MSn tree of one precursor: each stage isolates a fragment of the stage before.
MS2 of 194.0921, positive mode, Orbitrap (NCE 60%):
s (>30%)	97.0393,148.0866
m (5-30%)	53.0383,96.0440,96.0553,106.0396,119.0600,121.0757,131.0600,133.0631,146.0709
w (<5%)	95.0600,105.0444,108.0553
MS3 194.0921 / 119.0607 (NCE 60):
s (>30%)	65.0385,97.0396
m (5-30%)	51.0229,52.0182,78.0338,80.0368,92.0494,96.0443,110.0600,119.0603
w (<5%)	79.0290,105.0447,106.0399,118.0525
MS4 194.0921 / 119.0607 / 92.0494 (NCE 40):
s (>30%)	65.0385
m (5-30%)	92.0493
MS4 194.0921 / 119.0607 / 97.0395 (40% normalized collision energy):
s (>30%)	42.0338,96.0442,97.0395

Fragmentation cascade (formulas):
C9H12N3O2+, minus C2H5NO2 gives C7H7N2+, minus CHN gives C6H6N+
{"adduct": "[M+H]+", "formula": "C9H11N3O2", "class": "Organic acids and derivatives / Carboxylic acids and derivatives", "smiles": "O=C(O)C1CCCN1c1ncccn1", "name": "1-(pyrimidin-2-yl)pyrrolidine-2-carboxylic acid"}
